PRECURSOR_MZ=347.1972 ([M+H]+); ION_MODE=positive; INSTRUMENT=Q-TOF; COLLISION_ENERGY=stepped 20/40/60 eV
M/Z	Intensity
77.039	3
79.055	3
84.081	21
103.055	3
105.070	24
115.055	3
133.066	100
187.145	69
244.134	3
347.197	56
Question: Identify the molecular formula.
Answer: C19H26N2O4
Question: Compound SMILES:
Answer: CCOC(=O)N(C)C1CCN(C(=O)C2CCc3cccc(O)c32)CC1
